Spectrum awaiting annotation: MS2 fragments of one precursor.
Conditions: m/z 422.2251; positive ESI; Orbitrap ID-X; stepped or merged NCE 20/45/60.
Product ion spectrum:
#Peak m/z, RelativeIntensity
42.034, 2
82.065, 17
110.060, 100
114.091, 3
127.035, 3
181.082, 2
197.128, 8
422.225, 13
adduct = [M+H]+
precursor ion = C22H30F2N3O3+
fragments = 197.128 C10H17N2O2+; 110.060 C6H8NO+; 82.065 C5H8N+
formula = C22H29F2N3O3
groups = amide, lactam, tertiary amine, benzene ring, morpholine, aryl fluoride
smiles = O=C1CC(NC(=O)C2(c3ccc(F)cc3F)CCCC2)CN1CCN1CCOCC1
